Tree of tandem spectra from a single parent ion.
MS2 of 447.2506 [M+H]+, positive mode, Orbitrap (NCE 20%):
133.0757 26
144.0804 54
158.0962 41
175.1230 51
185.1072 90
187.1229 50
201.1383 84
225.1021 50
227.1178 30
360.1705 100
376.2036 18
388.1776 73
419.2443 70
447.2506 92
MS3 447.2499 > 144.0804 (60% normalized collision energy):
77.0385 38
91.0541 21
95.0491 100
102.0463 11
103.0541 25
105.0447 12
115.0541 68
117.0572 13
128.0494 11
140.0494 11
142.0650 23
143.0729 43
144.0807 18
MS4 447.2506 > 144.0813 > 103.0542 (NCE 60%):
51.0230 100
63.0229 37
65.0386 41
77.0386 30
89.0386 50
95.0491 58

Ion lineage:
C25H31N6O2+ -(C15H21N5O2)-> C10H10N+ -(C2H3N)-> C8H7+
Which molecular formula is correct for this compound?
C25H30N6O2
Elucidated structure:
Cc1cc(C(=O)NC(C)C)ccc1NC(=O)c1nnn(-c2cccc3c2CCN(C)C3)c1C
